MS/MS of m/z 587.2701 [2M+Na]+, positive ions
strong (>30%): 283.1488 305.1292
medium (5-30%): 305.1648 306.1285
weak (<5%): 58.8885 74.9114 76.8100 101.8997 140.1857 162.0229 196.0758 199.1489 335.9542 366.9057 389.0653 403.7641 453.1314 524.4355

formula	C14H22N2O2S
smiles	CCCC1(NC(=O)c2cnc(C(C)C)s2)CCOC1
instrument	Bruker timsTOF Pro 2
collision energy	60 eV
ccs	246.9
